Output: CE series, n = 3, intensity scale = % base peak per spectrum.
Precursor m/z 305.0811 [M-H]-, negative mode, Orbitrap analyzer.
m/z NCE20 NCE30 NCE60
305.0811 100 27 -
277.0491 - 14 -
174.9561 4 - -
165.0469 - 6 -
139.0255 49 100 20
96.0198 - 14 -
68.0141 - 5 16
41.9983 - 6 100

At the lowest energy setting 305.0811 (C14H14ClN4O2-) is the base peak; at the highest, 41.9983 (CNO-) is.
{"formula": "C14H15ClN4O2", "smiles": "O=C(NCc1n[nH]c(=O)[nH]1)C1(c2cccc(Cl)c2)CCC1"}
